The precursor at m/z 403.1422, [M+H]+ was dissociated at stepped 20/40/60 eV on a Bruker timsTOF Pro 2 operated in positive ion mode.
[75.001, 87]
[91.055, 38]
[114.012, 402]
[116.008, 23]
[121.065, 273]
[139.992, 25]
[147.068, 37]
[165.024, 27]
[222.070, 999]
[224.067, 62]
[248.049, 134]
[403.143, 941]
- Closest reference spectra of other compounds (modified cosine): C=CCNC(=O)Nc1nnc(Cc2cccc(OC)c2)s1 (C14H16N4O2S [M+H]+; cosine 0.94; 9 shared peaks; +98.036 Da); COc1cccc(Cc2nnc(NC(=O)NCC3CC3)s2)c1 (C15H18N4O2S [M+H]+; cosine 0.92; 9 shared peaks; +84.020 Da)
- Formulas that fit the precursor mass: C19H19FN4O5 (+2.4 ppm), C17H21F3N4O2S (+3.0 ppm), C14H25ClF6N2S (+4.5 ppm), C19H22ClF3N2O2 (+6.8 ppm), C15H21F2N6O3P (-7.9 ppm); 166 CHNOPSFCl formulas within 10 ppm
- Elemental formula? C17H21F3N4O2S
- Can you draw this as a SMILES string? COc1cccc(Cc2nnc(NC(=O)NC(C(C)(C)C)C(F)(F)F)s2)c1
